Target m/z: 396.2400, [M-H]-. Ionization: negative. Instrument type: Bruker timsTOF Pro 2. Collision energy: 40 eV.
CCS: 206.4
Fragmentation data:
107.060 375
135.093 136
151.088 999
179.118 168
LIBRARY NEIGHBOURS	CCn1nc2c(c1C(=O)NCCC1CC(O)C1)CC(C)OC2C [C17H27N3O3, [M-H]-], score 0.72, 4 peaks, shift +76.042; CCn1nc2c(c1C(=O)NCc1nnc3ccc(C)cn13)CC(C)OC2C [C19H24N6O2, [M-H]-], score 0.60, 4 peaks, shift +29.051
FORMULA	C22H31N5O2
SMILES	C1(C)Cc2c(nn(CC)c2C(=O)NCc2ccc(C)nc2N2CCCC2)C(C)O1
